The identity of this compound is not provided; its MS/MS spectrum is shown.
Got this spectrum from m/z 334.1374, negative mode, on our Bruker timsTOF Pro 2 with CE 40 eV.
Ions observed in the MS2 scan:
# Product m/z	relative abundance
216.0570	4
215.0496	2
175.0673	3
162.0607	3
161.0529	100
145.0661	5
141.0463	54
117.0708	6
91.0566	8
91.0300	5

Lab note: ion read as [M-H]-, so M = 334.1374 + 1.0073 = 335.1447 Da.
Accurate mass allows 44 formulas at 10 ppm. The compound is C20H18FN3O (+3.8 ppm, 13 rings plus double bonds).
Consistent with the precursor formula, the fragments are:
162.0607 C9H7FN2-, loss of C11H10NO
161.0529 C9H6FN2-, loss of C11H11NO
145.0661 C10H9O-, loss of C10H8FN3
141.0463 C9H5N2-, loss of C11H12FNO
117.0708 C9H9-, loss of C11H8FN3O
Putative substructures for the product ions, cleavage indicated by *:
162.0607 *c1ccc(-n2ccnc2)c(F)c1
161.0529 *c1ccc(-n2ccnc2)c(F)c1
145.0661 *C(=O)C1CC1c1ccccc1
141.0463 *c1ccc(-n2ccnc2)c(*)c1
Candidate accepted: O=C(NCc1ccc(-n2ccnc2)c(F)c1)C1CC1c1ccccc1, C20H18FN3O.
